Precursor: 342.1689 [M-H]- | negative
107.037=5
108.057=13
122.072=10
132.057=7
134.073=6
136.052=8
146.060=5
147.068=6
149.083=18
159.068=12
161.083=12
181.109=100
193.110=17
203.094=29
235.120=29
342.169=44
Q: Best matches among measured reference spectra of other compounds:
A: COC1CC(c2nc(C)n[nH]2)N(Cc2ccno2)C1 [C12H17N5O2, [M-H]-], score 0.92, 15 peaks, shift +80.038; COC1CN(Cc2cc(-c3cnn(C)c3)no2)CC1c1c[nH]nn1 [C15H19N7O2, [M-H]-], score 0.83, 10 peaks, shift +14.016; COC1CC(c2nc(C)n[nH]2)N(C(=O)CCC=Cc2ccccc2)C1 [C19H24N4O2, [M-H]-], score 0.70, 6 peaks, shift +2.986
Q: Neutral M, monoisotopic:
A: 343.1757
Q: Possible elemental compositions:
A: C16H21N7O2 (+1.5 ppm), C11H21F4N7O (+5.3 ppm), C15H25N3O6 (+5.4 ppm), C17H30NO2PS (+7.8 ppm); 41 CHNOPSFCl formulas within 10 ppm
Q: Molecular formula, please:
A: C16H21N7O2
Q: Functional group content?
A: methoxy; tertiary amine; pyrrolidine; pyrazole
Q: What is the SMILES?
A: COC1CC(c2nc(C)n[nH]2)N(Cc2cc(-c3cnn(C)c3)no2)C1
Q: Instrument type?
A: Bruker timsTOF Pro 2
Q: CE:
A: stepped 20/40/60 eV
Q: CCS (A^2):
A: 184.1
